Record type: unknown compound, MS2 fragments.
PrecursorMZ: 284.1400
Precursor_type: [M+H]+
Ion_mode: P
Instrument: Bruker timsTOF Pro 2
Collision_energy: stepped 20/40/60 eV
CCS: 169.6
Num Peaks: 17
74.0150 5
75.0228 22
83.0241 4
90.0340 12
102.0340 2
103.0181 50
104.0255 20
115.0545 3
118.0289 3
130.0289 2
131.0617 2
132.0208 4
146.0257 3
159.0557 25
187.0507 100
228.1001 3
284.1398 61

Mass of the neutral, [M+H]+ basis: 284.1400 - 1.0073 = 283.1327 Da
Of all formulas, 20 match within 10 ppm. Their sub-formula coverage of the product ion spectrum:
C8H19ClFN7O +1.3 ppm, 60%
C13H18FN3O3 -1.8 ppm, 49%
C7H19FN7O2P +1.9 ppm, 64%
C16H17N3O2 +2.3 ppm, 97%
C9H14FN9O +7.7 ppm, 58%
Note: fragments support C16H17N3O2 best. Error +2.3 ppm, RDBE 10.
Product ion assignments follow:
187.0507 C10H7N2O2+, loss of C6H11N
159.0557 C9H7N2O+, loss of C7H11NO
103.0181 C7H3O+, loss of C9H15N3O
83.0241 C3H3N2O+, loss of C13H15NO
75.0228 C6H3+, loss of C10H15N3O2
74.0150 C6H2+, loss of C10H16N3O2
Candidate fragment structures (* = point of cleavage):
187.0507 *C(=O)c1ccc(-c2nc(C)no2)cc1
159.0557 *c1ccc(-c2nc(C)no2)cc1
103.0181 *C(=O)c1ccc(*)cc1
83.0241 *c1nc(C)no1
This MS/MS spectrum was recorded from C=CCN(CC=C)C(=O)c1ccc(-c2nc(C)no2)cc1, which has the formula C16H17N3O2.
